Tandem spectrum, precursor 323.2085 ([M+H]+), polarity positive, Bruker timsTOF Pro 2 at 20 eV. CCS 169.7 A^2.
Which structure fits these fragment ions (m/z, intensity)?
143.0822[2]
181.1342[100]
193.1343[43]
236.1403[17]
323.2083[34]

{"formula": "C16H26N4O3", "smiles": "CCn1nccc1C1OCCCC1CNC(=O)NC1CCOC1", "name": "1-{[(2RS,3SR)-2-(1-ethyl-1H-pyrazol-5-yl)oxan-3-yl]methyl}-3-[(3R)-oxolan-3-yl]urea"}
